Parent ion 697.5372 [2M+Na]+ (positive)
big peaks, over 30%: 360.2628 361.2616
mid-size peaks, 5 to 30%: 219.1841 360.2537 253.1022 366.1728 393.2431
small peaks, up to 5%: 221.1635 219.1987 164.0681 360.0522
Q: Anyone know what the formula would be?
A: C19H35N3O2
Q: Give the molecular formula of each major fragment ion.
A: 360.2628 C19H35N3NaO2+, 221.1635 C11H22N2NaO+, 219.1841 C12H24N2Na+, 164.0681 C7H11NNaO2+
Q: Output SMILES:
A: CC1CCN(C2CCC(NC(=O)NCC3(CCO)CC3)CC2)CC1
Q: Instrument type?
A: Bruker timsTOF Pro 2
Q: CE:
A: 60 eV
Q: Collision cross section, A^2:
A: 265.0
